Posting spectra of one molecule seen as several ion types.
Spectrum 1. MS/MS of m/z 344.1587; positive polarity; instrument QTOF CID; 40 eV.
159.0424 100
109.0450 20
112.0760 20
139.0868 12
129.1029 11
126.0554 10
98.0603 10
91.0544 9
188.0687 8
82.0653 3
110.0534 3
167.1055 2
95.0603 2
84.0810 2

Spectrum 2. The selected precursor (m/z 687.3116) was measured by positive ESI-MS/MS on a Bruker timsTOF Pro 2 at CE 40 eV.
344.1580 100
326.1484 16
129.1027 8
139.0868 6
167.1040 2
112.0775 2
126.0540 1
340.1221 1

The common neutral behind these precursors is 343.1514 from 344.1587 as [M+H]+; 343.1522 from 687.3116 as [2M+H]+.
formula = C16H20F3N3O2
fragments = from the [2M+H]+ precursor, 344.1580 C16H21F3N3O2+, 139.0868 C7H11N2O+, 129.1027 C6H13N2O+
smiles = C1(=O)CCC(NC(=O)CNC(c2ccccc2)C(F)(F)F)CN1C
